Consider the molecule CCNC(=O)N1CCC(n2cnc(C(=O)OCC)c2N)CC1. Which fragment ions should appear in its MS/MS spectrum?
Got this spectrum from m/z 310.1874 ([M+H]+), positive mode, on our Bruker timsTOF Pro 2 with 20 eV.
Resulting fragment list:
{84.0808, 10} C5H10N+, {155.1184, 17} C8H15N2O+, {168.0771, 3} C7H10N3O2+, {193.1090, 4} C9H13N4O+, {264.1460, 100} C12H18N5O2+
{310.1877, 23} C14H24N5O3+
Ion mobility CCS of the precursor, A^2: 177.1
